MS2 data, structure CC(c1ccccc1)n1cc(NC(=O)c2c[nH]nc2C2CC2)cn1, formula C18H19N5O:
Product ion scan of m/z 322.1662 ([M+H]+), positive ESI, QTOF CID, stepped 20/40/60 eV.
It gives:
BEGIN PEAKS
peak_mz 77.0386 intensity 14 ion C6H5+
peak_mz 79.0542 intensity 13 ion C6H7+
peak_mz 103.0545 intensity 11 ion C8H7+
peak_mz 105.0702 intensity 100 ion C8H9+
peak_mz 135.0559 intensity 29 ion C7H7N2O+
peak_mz 218.1045 intensity 62 ion C10H12N5O+
END PEAKS
